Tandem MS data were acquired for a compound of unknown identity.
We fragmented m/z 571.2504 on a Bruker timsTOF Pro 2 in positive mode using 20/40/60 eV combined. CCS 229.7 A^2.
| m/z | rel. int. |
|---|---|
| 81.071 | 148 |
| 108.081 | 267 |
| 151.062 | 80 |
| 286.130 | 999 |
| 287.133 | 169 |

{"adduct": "[2M+H]+", "formula": "C14H15N5O2", "smiles": "COc1cnc(-c2noc(C3(C#N)CCCCC3)n2)cn1"}
